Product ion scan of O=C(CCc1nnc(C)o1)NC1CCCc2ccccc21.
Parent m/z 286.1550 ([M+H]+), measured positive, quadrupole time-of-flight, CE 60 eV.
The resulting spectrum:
strong (>30%): 131.086 [C10H11+] 91.055 [C7H7+]
medium (5-30%): 129.071 [C10H9+] 116.063 [C9H8+]
weak (<5%): 105.071 [C8H9+]
